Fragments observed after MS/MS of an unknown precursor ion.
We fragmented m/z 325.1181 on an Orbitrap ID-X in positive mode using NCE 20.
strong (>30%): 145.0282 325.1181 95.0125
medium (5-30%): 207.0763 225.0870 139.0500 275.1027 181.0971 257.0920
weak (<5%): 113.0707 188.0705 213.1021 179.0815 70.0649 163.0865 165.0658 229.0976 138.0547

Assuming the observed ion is [M+H]+, M is 325.1181 - 1.0073 = 324.1108 Da.
Candidates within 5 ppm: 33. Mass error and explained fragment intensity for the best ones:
C18H16N2O4 -0.6 ppm, 100%
C13H17ClN6O2 +2.1 ppm, 90%
C12H17N6O3P +2.6 ppm, 90%
C11H16N8O2S -2.7 ppm, 93%
C15H17FN2O5 -4.1 ppm, 97%
The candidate C18H16N2O4 wins on explained fragment intensity; error -0.6 ppm, RDBE 12.
Assign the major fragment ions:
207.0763 C10H11N2O3+, loss of C8H6O
181.0971 C9H13N2O2+, loss of C9H4O2
145.0282 C9H5O2+, loss of C9H12N2O2
139.0500 C6H7N2O2+, loss of C12H10O2
95.0125 C5H3O2+, loss of C13H14N2O2
Q: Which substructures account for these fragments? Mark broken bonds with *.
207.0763 *C(=O)N1CCN(C(=O)c2ccco2)CC1
181.0971 *N1CCN(C(=O)c2ccco2)CC1
145.0282 *C(=O)c1cc2ccccc2o1
139.0500 *C(=O)N1CCN(C(*)=O)CC1
Record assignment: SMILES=O=C(c1ccco1)N1CCN(C(=O)c2cc3ccccc3o2)CC1; formula=C18H16N2O4
